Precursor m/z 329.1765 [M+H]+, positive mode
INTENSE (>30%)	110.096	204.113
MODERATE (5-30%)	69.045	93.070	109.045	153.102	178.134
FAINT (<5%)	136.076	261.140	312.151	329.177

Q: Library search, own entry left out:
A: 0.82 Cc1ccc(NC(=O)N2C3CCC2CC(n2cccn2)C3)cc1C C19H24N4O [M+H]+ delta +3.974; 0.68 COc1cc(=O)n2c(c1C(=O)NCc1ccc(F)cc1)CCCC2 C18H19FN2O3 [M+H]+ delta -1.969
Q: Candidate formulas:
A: C18H29FS2 (-0.8 ppm), C21H20N4 (+1.3 ppm), C18H21FN4O (-2.2 ppm), C10H23ClF2N8 (-3.1 ppm), C12H26ClFN4O3 (+4.5 ppm); 20 CHNOPSFCl formulas within 5 ppm
Q: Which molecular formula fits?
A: C18H21FN4O
Q: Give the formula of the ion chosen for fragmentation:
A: C18H22FN4O+
Q: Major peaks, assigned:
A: 204.113 C11H14N3O+; 178.134 C10H16N3+; 153.102 C8H13N2O+; 110.096 C7H12N+; 109.045 C7H6F+; 93.070 C7H9+; 69.045 C3H5N2+
Q: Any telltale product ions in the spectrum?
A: 109.045 = fluorobenzyl
Q: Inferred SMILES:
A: O=C(NCc1ccc(F)cc1)N1C2CCC1CC(n1cccn1)C2
Q: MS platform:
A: Orbitrap ID-X
Q: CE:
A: NCE 30
